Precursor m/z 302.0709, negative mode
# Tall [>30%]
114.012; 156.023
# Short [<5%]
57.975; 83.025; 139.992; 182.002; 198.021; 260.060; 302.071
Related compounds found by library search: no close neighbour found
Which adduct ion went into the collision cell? [M-H]-
What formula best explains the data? C13H13N5O2S
Elemental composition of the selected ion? C13H12N5O2S-
For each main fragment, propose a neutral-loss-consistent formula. 182.002 C6H4N3O2S-, 156.023 C5H6N3OS-, 114.012 C3H4N3S-
Suggested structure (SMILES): CC(=O)Nc1nnc(CC(=O)NN=Cc2ccccc2)s1
Common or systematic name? N-{5-[2-(2-benzylidenehydrazino)-2-oxoethyl]-1,3,4-thiadiazol-2-yl}acetamide
Instrument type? Orbitrap ID-X
CE: 30% (normalized)
